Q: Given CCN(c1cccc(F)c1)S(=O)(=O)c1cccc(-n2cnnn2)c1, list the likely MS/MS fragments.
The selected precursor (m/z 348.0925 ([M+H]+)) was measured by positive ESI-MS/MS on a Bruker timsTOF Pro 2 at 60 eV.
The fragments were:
- +++ (over 30%): 95.0293 96.0366 124.0560
- ++ (5 to 30%): 75.0230 76.0307 109.0449 118.0528 136.0559
